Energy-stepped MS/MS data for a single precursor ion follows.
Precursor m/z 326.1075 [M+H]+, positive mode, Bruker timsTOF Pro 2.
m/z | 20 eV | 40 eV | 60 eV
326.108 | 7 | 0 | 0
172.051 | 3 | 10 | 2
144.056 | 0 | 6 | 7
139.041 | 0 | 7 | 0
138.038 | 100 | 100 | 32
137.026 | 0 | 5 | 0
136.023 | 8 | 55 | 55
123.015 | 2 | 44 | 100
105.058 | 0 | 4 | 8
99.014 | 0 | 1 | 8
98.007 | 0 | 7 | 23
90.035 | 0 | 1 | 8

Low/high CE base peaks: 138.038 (C7H8NS+) / 123.015 (C6H5NS+).
FRAGMENTS: 172.051 C9H6N3O+, 138.038 C7H8NS+, 136.023 C7H6NS+, 123.015 C6H5NS+, 98.007 C4H4NS+
FORMULA: C16H15N5OS
SMILES: O=C(NC(c1nccs1)C1CC1)c1cccc(-n2cncn2)c1
NAME: N-[cyclopropyl(1,3-thiazol-2-yl)methyl]-3-(1H-1,2,4-triazol-1-yl)benzamide
